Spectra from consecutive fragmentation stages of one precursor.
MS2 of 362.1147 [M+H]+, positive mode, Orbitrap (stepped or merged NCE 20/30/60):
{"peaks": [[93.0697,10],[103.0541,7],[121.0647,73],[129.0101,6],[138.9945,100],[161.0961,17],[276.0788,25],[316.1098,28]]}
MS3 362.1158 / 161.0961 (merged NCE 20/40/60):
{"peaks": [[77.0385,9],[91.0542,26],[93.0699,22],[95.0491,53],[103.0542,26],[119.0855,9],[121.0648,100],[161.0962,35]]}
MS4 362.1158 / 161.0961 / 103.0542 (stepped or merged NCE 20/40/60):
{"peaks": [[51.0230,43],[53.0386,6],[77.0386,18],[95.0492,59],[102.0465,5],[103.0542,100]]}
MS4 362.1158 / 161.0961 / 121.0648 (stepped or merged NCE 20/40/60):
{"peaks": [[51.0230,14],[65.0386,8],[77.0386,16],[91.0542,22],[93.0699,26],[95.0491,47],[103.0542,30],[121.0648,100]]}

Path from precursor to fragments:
C19H21ClNO4+, minus C8H8ClNO3 gives C11H13O+, minus C3H6O gives C8H7+
C19H21ClNO4+, minus C8H8ClNO3 gives C11H13O+, minus C3H4 gives C8H9O+
formula: C19H20ClNO4
class: Phenoxyacetic acid derivatives
smiles: CC(C)(Oc1ccc(CCNC(=O)c2ccc(Cl)cc2)cc1)C(=O)O
name: bezafibrate
